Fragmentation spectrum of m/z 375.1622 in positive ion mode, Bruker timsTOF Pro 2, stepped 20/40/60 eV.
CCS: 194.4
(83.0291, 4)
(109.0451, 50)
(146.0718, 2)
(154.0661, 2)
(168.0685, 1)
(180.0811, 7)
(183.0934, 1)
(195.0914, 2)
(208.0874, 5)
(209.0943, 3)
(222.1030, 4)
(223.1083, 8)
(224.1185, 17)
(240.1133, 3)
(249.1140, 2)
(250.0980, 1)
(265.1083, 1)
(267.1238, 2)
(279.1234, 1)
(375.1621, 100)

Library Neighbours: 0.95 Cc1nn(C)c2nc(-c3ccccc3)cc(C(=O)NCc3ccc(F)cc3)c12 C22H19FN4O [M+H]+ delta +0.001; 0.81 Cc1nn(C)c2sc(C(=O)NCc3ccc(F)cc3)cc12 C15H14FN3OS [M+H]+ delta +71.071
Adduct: [M+H]+
Candidate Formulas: C16H33Cl2O3P (+1.3 ppm), C22H19FN4O (+1.7 ppm), C12H23ClN10S (+8.8 ppm); 96 CHNOPSFCl formulas within 10 ppm
Formula: C22H19FN4O
Fragments: 224.1185 C14H14N3+; 222.1030 C14H12N3+; 208.0874 C13H10N3+; 109.0451 C7H6F+
Diagnostic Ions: 109.0451 = fluorobenzyl
Smiles: Cc1nn(C)c2nc(-c3ccccc3)cc(C(=O)NCc3ccccc3F)c12
